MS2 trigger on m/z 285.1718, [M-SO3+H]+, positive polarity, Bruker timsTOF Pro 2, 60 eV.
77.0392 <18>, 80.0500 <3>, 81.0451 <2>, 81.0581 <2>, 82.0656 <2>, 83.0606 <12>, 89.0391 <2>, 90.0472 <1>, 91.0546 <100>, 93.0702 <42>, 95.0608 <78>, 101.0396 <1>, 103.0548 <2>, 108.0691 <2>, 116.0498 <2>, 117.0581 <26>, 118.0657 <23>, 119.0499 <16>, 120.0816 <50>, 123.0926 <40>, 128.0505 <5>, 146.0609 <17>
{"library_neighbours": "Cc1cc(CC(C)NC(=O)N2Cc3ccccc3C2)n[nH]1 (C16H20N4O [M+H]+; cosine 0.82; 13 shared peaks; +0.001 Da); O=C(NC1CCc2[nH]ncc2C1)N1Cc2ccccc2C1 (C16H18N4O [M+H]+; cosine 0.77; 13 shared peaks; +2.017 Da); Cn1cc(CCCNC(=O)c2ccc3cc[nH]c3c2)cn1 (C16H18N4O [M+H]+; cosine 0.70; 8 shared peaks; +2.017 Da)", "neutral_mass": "364.1205", "formula": "C16H20N4O4S", "fragments": "123.0926 C7H11N2+; 120.0816 C8H10N+; 117.0581 C8H7N+; 95.0608 C5H7N2+; 91.0546 C7H7+", "smiles": "NC(=O)c1ccc(S(=O)(=O)N2CCN(CCc3cccnc3)CC2)o1"}
